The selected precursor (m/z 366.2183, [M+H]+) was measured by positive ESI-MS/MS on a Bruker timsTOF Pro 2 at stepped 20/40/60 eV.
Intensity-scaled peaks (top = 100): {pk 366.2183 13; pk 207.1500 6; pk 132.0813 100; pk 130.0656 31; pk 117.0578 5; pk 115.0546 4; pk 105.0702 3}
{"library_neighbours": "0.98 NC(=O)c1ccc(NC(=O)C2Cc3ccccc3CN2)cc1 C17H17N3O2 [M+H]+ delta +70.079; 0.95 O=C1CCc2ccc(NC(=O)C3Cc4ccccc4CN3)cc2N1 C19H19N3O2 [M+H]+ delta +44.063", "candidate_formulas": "C22H27N3O2 (+1.9 ppm), C12H25F2N9O2 (+3.0 ppm), C12H28FN9OS (-3.1 ppm); 35 CHNOPSFCl formulas within 10 ppm", "formula": "C22H27N3O2", "groups": "amide; secondary amine; benzene ring", "smiles": "Cc1ccc(NC(=O)C2Cc3ccccc3CN2)cc1NC(=O)C(C)(C)C"}
